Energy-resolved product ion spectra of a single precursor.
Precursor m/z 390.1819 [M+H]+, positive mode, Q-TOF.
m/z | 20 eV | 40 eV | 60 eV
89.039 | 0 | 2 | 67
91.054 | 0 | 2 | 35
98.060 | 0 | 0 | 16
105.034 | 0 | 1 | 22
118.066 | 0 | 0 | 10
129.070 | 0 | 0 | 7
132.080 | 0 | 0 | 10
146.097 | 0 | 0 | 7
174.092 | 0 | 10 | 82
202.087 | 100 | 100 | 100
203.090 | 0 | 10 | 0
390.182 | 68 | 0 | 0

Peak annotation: 202.087 C12H12NO2+; 174.092 C11H12NO+; 132.080 C9H10N+; 118.066 C8H8N+; 105.034 C7H5O+; 98.060 C5H8NO+; 91.054 C7H7+; 89.039 C7H5+. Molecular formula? C23H23N3O3. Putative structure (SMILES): O=C1CCCN1Cc1ccc(C(=O)N2CCC3(C2)C(=O)Nc2ccccc23)cc1.
